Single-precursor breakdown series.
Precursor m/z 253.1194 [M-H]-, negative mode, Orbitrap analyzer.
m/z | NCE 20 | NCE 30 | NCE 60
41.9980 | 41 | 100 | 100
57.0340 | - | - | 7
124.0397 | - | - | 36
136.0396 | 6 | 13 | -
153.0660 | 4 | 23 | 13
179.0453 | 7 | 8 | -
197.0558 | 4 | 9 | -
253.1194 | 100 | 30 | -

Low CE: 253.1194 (C12H17N2O4-) most intense. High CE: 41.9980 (CNO-) most intense.
FORMULA: C12H18N2O4
SMILES: CC(C)(C)OC(=O)N1CC2(CC(=O)CC(=O)N2)C1
